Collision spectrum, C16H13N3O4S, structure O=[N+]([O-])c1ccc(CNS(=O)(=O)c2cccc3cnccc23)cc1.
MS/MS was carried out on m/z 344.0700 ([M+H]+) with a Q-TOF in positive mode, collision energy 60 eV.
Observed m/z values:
over 30%: 129.058 [C9H7N+] | 5 to 30%: 146.061 / 117.058 / 102.047 / 128.051 [C9H6N+] / 144.069 | up to 5%: 103.054 / 209.038 [C9H9N2O2S+]
Ion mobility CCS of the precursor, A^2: 168.6
